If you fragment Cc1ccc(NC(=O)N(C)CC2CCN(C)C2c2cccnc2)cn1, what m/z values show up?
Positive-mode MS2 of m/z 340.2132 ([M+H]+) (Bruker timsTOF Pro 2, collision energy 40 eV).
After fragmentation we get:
| Peak m/z | RA [%] | Ion |
| :--- | :--- | :--- |
| 80.049 | 6 | C5H6N+ |
| 84.081 | 8 | C5H10N+ |
| 92.049 | 3 | C6H6N+ |
| 94.066 | 3 | C6H8N+ |
| 96.080 | 3 | C6H10N+ |
| 115.056 | 5 | C9H7+ |
| 119.073 | 3 | C8H9N+ |
| 120.082 | 9 | C8H10N+ |
| 122.060 | 3 | C7H8NO+ |
| 130.064 | 3 | C9H8N+ |
| 132.083 | 8 | C9H10N+ |
| 132.098 | 4 |  |
| 134.094 | 3 |  |
| 135.056 | 100 | C7H7N2O+ |
| 158.097 | 3 | C11H12N+ |
| 163.121 | 22 |  |
| 206.129 | 2 | C11H16N3O+ |
| 215.117 | 4 | C13H15N2O+ |
| 248.149 | 2 |  |
